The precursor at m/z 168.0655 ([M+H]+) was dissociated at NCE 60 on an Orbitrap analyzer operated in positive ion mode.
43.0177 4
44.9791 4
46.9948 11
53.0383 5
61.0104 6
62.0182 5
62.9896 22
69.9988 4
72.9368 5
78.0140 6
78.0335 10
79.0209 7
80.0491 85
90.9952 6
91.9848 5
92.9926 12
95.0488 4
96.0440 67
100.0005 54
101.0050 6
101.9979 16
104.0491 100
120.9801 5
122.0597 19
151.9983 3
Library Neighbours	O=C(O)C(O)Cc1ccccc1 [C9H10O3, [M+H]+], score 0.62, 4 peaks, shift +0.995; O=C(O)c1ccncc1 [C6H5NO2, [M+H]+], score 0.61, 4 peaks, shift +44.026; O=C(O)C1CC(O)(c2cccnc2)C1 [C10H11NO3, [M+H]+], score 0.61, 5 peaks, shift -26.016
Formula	C8H9NO3
Precursor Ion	C8H10NO3+
